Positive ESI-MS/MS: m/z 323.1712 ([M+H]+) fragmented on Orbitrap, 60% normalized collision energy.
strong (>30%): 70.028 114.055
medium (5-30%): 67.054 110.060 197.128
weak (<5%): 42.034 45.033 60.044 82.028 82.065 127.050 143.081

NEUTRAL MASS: 322.1641
PRECURSOR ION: C15H23N4O4+
FRAGMENTS: 197.128 C10H17N2O2+, 114.055 C5H8NO2+, 110.060 C6H8NO+, 70.028 C3H4NO+, 67.054 C5H7+, 42.034 C2H4N+
FORMULA: C15H22N4O4
RDBE: 7
GROUPS: methoxy; urea; piperidine; morpholine
SMILES: COc1cncc(OC2CCCN(C(=O)N3CCOCC3)C2)n1
